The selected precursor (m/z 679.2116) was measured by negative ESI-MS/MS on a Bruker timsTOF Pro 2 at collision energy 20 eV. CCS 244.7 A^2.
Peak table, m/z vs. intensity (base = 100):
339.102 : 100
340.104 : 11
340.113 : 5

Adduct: [2M-H]-
Neutral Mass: 340.1093
Formula: C15H20N2O5S
Precursor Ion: C30H39N4O10S2-
Fragments: 339.102 C15H19N2O5S-
Rdbe: 7
